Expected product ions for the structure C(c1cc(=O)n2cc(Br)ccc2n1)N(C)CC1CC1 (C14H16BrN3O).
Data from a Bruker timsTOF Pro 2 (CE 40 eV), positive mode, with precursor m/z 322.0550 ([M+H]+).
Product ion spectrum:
96.0445 | 14 / 182.9559 | 4 / 208.9713 | 58 / 234.9743 | 8 / 236.9667 | 100 / 249.9990 | 6 / 268.0084 | 6
